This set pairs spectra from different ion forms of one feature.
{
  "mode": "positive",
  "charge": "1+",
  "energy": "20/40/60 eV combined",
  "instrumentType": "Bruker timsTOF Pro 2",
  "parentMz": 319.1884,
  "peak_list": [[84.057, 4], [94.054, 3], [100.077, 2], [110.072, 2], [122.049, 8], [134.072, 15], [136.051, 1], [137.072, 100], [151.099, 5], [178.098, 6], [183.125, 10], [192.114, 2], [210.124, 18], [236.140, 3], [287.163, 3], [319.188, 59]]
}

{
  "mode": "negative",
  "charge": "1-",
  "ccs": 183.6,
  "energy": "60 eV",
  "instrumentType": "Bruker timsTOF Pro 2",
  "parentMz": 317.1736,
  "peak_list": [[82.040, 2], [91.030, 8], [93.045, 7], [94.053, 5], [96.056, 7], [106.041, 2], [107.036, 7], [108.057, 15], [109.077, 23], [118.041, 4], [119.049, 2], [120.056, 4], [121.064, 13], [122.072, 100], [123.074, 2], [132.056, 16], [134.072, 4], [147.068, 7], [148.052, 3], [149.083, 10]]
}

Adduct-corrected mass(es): 318.1811 from 319.1884 as [M+H]+; 318.1809 from 317.1736 as [M-H]-.
Question: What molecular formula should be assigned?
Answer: C15H22N6O2
Question: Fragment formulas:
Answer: from the [M+H]+ precursor, 210.124 C10H16N3O2+, 183.125 C8H15N4O+, 178.098 C9H12N3O+, 137.072 C7H9N2O+, 134.072 C7H8N3+
Question: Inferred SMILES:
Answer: COC1CC(c2nc(C)n[nH]2)N(C(=O)c2cc(C(C)C)[nH]n2)C1
